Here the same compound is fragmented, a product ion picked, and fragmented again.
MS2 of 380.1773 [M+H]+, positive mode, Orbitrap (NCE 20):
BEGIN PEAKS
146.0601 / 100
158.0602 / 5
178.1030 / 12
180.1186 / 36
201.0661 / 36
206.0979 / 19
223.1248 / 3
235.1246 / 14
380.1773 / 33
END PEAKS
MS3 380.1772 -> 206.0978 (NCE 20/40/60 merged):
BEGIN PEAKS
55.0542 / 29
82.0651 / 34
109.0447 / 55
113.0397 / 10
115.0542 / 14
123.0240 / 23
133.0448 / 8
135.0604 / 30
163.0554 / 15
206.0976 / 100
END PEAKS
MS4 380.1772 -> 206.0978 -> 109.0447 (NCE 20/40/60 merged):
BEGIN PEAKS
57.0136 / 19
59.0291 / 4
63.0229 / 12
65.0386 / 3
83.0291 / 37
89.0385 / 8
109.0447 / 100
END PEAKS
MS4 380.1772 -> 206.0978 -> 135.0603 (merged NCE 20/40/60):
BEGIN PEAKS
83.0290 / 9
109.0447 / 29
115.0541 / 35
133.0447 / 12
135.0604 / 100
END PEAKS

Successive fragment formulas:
C22H23FN3O2+ -(C10H10N2O)-> C12H13FNO+ -(C5H7NO)-> C7H6F+
C22H23FN3O2+ -(C10H10N2O)-> C12H13FNO+ -(C3H5NO)-> C9H8F+
- Which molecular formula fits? C22H22FN3O2
- Can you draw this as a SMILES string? C1CCCN(C(=O)NCc2c[nH]c(=O)c3ccccc23)C1c1ccc(F)cc1
